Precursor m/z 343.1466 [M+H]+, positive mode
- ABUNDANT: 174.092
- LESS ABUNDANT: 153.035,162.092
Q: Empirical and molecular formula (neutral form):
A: C19H19FN2O3
Q: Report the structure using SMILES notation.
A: c1(N2CCCC2=O)ccc(CNC(=O)c2ccc(OC)cc2F)cc1
Q: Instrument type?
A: Bruker timsTOF Pro 2
Q: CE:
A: 20 eV
